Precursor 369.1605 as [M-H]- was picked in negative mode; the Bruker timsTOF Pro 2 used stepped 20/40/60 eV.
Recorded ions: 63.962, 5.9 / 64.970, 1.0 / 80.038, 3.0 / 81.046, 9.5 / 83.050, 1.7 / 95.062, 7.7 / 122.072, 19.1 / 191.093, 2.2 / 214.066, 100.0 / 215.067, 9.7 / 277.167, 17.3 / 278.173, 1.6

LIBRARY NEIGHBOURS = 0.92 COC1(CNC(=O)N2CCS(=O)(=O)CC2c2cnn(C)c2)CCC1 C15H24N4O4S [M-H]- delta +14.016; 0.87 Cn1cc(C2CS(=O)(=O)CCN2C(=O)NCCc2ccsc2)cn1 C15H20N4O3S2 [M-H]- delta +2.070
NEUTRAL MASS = 370.1675
CANDIDATE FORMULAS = C16H32ClO5P (+0.5 ppm), C16H26N4O4S (+0.8 ppm), C12H26N4O9 (-5.9 ppm), C15H29Cl2FN4O (-6.7 ppm), C19H28ClFN2S (+8.6 ppm); 71 CHNOPSFCl formulas within 10 ppm
FORMULA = C16H26N4O4S
FRAGMENTS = 277.167 C14H21N4O2-, 214.066 C8H12N3O2S-, 122.072 C6H8N3-
GROUPS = sulfone; urea; pyrazole
SMILES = Cn1cc(C2CS(=O)(=O)CCN2C(=O)NCCOC2CCCC2)cn1
NAME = N-[2-(cyclopentyloxy)ethyl]-3-(1-methyl-1H-pyrazol-4-yl)-1,1-dioxo-1lambda6-thiomorpholine-4-carboxamide
